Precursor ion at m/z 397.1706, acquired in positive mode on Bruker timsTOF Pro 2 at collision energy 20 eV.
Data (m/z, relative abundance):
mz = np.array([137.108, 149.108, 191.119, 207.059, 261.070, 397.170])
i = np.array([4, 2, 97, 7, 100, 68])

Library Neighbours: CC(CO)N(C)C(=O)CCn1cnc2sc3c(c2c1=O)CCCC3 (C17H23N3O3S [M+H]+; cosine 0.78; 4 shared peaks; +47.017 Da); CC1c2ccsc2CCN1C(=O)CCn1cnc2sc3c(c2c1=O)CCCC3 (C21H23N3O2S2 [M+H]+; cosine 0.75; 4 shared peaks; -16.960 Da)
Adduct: [M+H]+
Neutral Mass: 396.1620
Formula: C21H24N4O2S
Fragments: 207.059 C10H11N2OS+, 191.119 C11H15N2O+, 137.108 C8H13N2+
Groups: amide, pyridine, thiophene, pyrimidine
Smiles: C(C)N(Cc1ccccn1)C(=O)CCn1cnc2sc3c(c2c1=O)CCCC3
